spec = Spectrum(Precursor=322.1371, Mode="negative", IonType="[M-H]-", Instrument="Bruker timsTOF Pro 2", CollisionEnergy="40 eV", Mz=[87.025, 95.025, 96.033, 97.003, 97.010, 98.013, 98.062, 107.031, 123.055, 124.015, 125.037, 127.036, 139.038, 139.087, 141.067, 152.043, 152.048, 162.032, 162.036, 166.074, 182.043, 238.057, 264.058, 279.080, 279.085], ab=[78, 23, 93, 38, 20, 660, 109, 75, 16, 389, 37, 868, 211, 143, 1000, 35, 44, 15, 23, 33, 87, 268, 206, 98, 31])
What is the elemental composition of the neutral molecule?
C16H19F2N3O2
Output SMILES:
c1(C(C)C)onc(C)c1NC(=O)NCCc1cc(F)cc(F)c1
Identified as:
1-[2-(3,5-difluorophenyl)ethyl]-3-[3-methyl-5-(propan-2-yl)-1,2-oxazol-4-yl]urea
